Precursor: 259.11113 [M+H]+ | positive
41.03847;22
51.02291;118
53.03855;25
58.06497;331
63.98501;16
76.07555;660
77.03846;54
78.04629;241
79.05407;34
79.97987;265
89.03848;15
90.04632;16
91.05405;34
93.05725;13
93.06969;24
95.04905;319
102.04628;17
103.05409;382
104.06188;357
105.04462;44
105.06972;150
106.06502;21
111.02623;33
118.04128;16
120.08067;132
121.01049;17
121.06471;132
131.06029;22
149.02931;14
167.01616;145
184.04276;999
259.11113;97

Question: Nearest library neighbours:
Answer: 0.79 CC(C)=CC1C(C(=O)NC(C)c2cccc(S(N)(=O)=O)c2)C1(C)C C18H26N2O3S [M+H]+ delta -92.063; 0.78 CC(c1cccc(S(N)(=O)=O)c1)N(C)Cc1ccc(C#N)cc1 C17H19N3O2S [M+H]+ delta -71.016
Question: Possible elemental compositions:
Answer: C11H18N2O3S (+0.2 ppm), C11H16ClFN4 (-3.5 ppm), C8H16F2N2O5 (+4.4 ppm); 13 CHNOPSFCl formulas within 5 ppm
Question: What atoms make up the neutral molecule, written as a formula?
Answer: C11H18N2O3S
Question: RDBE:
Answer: 4
Question: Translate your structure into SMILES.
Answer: CC(O)CNC(C)c1cccc(S(N)(=O)=O)c1
Question: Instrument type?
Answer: Orbitrap ID-X, MSn scans merged into one pseudo-MS2
Question: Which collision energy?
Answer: stepped or merged NCE 20/30/40/60
